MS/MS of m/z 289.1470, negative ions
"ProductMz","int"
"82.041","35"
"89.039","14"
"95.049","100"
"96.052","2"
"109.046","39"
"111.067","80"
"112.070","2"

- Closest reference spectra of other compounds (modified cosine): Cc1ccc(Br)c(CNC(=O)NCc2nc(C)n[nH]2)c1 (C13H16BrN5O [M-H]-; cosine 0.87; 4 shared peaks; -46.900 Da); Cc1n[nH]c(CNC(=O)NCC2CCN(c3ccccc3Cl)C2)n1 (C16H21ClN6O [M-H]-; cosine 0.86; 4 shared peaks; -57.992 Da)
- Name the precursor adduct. [M-H]-
- Which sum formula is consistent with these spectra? C15H19FN4O
- SMILES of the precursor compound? c1cc(F)cc(CC(C)CC(=O)NCc2n[nH]c(C)n2)c1
- Compound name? 4-(3-fluorophenyl)-3-methyl-N-[(5-methyl-1H-1,2,4-triazol-3-yl)methyl]butanamide
- Instrument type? Bruker timsTOF Pro 2
- Energy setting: 60 eV
- CCS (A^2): 172.2
